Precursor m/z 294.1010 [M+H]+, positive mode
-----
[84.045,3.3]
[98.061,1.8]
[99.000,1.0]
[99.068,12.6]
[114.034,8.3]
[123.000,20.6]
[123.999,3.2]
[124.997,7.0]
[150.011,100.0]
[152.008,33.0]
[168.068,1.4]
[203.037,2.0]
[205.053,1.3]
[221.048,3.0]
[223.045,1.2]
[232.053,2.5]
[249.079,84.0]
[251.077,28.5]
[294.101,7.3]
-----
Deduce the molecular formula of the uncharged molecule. C14H16ClN3O2. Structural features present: amide; tertiary amine; nitrile; benzene ring; morpholine; aryl chloride. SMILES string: CC1OCCN(Cc2ccc(Cl)cc2C#N)C1C(N)=O. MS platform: Bruker timsTOF Pro 2. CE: stepped 20/40/60 eV. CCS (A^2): 164.6.
